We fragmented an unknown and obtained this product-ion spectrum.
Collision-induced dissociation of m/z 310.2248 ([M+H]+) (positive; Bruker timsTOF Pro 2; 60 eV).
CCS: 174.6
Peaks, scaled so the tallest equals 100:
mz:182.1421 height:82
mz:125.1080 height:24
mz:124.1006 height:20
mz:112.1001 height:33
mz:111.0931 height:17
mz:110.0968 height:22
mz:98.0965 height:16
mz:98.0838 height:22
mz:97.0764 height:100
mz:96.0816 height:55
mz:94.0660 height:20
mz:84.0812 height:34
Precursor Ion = C15H28N5O2+
Fragments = 182.1421 C8H16N5+, 125.1080 C7H13N2+, 112.1001 C6H12N2+, 110.0968 C7H12N+, 98.0838 C5H10N2+, 97.0764 C5H9N2+, 96.0816 C6H10N+, 84.0812 C5H10N+
Formula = C15H27N5O2
Groups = tertiary amine, aniline nitrogen, piperazine
Smiles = CC1CN(C2CCOCC2)CCN1Cc1nc(N(C)C)no1
